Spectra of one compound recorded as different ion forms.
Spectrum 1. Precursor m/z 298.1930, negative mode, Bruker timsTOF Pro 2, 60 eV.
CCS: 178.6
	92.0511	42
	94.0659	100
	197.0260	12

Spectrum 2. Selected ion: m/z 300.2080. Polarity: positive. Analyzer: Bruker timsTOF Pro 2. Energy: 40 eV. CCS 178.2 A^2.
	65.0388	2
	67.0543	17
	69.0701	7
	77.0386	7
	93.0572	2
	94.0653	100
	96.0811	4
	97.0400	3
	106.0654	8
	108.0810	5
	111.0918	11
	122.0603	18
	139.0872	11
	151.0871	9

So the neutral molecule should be 299.2003 from 298.1930 as [M-H]-, 299.2007 from 300.2080 as [M+H]+.
formula	C18H25N3O
fragments	from the [M-H]- precursor, 94.0659 C6H8N-, 92.0511 C6H6N-
smiles	CC1CC(C#N)(C(=O)NCC(Nc2ccccc2)C(C)C)C1
